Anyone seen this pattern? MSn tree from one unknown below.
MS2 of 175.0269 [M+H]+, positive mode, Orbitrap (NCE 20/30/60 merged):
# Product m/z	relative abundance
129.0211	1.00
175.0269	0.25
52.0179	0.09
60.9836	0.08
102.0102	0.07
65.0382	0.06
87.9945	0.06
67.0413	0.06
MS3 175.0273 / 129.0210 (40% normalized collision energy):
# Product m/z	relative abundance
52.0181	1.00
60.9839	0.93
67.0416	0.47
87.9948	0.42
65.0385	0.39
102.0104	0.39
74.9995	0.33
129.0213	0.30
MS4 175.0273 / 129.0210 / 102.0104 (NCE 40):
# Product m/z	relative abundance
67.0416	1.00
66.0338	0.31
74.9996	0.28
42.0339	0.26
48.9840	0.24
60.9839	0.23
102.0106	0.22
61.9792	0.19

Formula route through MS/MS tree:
C6H8ClN2O2+, minus CH2O2 gives C5H6ClN2+, minus CHN gives C4H5ClN+
1. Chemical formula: C6H7ClN2O2
2. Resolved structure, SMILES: Cc1nn(CC(=O)O)cc1Cl
